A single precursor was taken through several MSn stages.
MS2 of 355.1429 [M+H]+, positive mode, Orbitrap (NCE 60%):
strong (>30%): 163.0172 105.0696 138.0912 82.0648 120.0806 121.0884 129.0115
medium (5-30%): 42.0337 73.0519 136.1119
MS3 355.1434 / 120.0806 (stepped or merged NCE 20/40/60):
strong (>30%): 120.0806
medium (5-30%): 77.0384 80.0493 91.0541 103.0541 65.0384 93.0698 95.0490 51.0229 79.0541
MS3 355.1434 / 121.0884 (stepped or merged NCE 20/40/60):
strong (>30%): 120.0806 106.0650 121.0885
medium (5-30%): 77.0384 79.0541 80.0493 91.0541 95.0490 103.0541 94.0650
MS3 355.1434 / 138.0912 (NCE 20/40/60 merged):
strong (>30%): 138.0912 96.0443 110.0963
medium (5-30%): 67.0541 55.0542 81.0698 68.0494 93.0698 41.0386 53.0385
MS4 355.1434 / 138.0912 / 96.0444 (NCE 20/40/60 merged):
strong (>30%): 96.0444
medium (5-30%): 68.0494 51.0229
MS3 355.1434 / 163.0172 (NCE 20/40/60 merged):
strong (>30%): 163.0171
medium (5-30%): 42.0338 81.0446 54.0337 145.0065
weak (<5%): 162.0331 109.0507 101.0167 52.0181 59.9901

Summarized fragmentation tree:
C15H23N4O4S+, minus C7H13N3O4S gives C8H10N+
C15H23N4O4S+, minus C7H12N3O4S gives C8H11N+
C15H23N4O4S+, minus C7H11N3O3S gives C8H12NO+, minus C3H6 gives C5H6NO+
{"formula": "C15H22N4O4S", "smiles": "CN1CC2(CC3CCC(C2)N3S(=O)(=O)c2cn(C)cn2)OCC1=O"}
